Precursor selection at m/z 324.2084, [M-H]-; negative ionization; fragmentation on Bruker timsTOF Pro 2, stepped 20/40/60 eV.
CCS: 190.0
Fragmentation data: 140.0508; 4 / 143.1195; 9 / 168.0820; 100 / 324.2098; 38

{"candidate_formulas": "C20H27N3O (+0.8 ppm), C10H25F2N9O (+2.0 ppm), C13H24FN9 (+5.6 ppm), C12H28FN5O4 (+9.7 ppm); 17 CHNOPSFCl formulas within 10 ppm", "formula": "C20H27N3O", "precursor_ion": "C20H26N3O-", "name": "2-[4-(1H-indol-3-yl)-1,2,3,6-tetrahydropyridin-1-yl]-N-(2-methylpropyl)propanamide", "smiles": "c1cccc2c(C3=CCN(C(C)C(=O)NCC(C)C)CC3)c[nH]c12"}
